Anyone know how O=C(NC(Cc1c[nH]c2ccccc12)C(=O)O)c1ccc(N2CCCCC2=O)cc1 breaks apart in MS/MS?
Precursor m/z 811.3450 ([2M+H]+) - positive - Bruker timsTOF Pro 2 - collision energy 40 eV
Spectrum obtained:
Short:
136.090 / 159.093 / 289.116 / 318.112
Medium:
202.082 / 249.162
Tall:
202.087 / 406.174
